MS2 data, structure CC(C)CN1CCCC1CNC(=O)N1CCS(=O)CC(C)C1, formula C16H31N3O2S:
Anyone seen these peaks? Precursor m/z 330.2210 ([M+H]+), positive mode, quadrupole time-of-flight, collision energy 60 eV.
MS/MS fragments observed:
MAJOR (>30%)	84.0814, 127.0870
MODERATE (5-30%)	82.0659, 99.0919, 140.1438, 183.1496
MINOR (<5%)	77.0063, 82.0296, 85.0405, 86.0971, 98.0605, 100.0763
CCS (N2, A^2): 172.5
